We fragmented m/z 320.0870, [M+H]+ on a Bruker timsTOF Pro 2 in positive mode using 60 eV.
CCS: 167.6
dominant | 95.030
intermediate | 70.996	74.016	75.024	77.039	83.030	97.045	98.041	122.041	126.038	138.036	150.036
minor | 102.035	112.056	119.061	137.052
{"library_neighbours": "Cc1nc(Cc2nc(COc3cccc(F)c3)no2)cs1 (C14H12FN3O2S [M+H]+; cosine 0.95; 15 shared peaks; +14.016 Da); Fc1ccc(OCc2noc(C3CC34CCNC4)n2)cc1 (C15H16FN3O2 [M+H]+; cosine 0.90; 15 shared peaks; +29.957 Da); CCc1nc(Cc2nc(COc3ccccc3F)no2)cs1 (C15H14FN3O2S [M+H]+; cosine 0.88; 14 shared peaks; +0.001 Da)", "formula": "C15H14FN3O2S", "fragments": "97.045 C6H6F+; 95.030 C6H4F+; 83.030 C5H4F+", "smiles": "CCc1nc(Cc2nc(COc3cccc(F)c3)no2)cs1"}
